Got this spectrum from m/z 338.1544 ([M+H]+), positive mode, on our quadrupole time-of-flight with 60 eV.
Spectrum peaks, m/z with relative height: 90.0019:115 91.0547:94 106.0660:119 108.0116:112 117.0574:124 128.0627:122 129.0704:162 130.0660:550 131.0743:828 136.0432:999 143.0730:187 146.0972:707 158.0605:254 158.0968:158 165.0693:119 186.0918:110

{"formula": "C16H23N3O3S", "smiles": "CCS(=O)(=O)NCCN1CC(=O)Nc2cccc3c2C1CCC3"}
